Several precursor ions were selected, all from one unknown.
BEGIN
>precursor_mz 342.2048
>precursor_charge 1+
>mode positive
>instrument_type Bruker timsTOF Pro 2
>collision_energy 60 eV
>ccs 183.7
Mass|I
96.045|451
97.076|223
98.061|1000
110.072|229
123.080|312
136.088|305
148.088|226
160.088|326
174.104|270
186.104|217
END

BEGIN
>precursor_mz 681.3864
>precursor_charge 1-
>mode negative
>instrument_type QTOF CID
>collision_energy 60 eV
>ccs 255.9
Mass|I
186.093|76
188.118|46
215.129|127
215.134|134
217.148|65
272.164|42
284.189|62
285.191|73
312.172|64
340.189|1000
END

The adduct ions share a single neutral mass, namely 341.1975 from 342.2048 as [M+H]+; 341.1968 from 681.3864 as [2M-H]-.
1. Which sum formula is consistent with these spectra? C17H23N7O
2. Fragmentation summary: from the [2M-H]- precursor, 340.189 C17H22N7O-, 217.148 C12H17N4-, 215.129 C12H15N4-, 188.118 C11H14N3-
3. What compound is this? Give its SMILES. Cc1c(C(=O)N2CC(c3nc(C4CC4)n[nH]3)C(C3CC3)C2)nnn1C
